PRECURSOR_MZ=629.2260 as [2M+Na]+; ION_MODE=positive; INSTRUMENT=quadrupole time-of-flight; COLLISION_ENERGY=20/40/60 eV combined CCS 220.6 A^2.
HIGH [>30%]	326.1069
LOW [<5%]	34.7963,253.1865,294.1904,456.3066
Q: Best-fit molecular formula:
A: C13H16F3N3O2
Q: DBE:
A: 6
